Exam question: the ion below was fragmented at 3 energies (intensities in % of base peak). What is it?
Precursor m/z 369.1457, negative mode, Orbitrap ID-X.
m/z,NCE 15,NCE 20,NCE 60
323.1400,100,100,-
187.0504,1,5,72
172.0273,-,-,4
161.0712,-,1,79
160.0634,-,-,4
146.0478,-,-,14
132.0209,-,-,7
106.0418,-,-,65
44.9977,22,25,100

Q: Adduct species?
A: [M+HCOO]-
Q: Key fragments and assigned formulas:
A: 323.1400 C19H19N2O3-; 187.0504 C10H7N2O2-; 161.0712 C9H9N2O-; 146.0478 C8H6N2O-; 106.0418 C7H6O-
Q: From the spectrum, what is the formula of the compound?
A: C19H20N2O3
Q: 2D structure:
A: CCOc1ccc(CC(=O)Nc2ccc3c(c2)CC(=O)N3C)cc1
